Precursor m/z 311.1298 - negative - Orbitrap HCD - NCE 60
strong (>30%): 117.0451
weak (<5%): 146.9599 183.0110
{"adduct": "[M-H]-", "formula": "C20H16N4", "smiles": "C12=NN(c3ccccc3)C(N1c1ccccc1)N2c1ccccc1"}
